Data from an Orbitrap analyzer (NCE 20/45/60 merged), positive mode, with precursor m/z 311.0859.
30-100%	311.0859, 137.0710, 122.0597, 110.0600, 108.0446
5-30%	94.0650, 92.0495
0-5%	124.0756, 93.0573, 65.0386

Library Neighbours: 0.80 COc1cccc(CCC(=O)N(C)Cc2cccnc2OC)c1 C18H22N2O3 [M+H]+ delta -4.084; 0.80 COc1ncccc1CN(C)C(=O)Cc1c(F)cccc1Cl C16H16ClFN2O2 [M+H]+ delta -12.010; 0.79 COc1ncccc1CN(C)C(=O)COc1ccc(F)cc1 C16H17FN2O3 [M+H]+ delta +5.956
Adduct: [M+H]+
Candidate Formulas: C14H15FN2O3S (-0.4 ppm), C6H17ClF2N6O2S (-1.3 ppm), C15H19O3PS (-2.0 ppm), C8H16FN6O2PS (+2.9 ppm); 35 CHNOPSFCl formulas within 5 ppm
Formula: C14H15FN2O3S
Precursor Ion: C14H16FN2O3S+
Smiles: COc1ncccc1CN(C)S(=O)(=O)c1ccccc1F
Name: 2-FLUORO-N-[(2-METHOXYPYRIDIN-3-YL)METHYL]-N-METHYLBENZENE-1-SULFONAMIDE
